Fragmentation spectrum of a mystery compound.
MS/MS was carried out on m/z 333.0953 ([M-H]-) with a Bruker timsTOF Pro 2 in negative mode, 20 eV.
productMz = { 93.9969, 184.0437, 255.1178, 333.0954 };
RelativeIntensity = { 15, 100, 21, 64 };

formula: C13H22N2O4S2
smiles: CCc1ccc(S(=O)(=O)NCC(C)(C)NS(C)(=O)=O)cc1
